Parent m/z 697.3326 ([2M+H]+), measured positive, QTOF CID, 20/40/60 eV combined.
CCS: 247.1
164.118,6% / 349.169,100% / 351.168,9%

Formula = C17H24N4O2S
Groups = sulfone, secondary amine, benzene ring
Smiles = CC(C)c1nc2n(n1)CC(NCc1ccc(S(C)(=O)=O)cc1)CC2
